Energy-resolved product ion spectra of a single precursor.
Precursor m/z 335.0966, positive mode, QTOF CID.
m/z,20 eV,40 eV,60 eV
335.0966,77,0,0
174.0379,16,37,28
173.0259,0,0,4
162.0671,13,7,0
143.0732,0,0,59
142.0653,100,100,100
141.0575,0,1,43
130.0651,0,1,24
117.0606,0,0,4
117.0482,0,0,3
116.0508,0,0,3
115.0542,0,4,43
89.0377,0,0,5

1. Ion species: [M+H]+
2. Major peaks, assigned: 174.0379 C10H8NS+, 162.0671 C8H8N3O+, 143.0732 C10H9N+, 142.0653 C10H8N+, 141.0575 C10H7N+, 130.0651 C9H8N+
3. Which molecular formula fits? C18H14N4OS
4. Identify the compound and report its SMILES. Oc1ccccc1-c1nnc(SCc2ccc3ncccc3c2)[nH]1
5. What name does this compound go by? 2-(5-{[(quinolin-6-yl)methyl]sulfanyl}-4H-1,2,4-triazol-3-yl)phenol
